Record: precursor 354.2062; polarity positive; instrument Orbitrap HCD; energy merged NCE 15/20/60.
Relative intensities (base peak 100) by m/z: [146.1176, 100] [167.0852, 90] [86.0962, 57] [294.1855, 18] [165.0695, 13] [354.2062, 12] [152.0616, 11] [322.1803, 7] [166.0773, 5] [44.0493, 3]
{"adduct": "[M+H]+", "neutral_mass": "353.1991", "precursor_ion": "C22H28NO3+", "fragments": "294.1855 C20H24NO+; 167.0852 C13H11+; 165.0695 C13H9+; 146.1176 C7H16NO2+; 86.0962 C5H12N+", "diagnostic_ions": "86.0962 = leucine/isoleucine immonium", "formula": "C22H27NO3", "rdbe": "10", "class": "Organic acids and derivatives > Carboxylic acids and derivatives > Amino acids, peptides, and analogues", "groups": "ester; amide; methoxy; benzene ring", "smiles": "O=C(OC)C(CC(C)C)NC(=O)CC(c1ccccc1)c1ccccc1"}
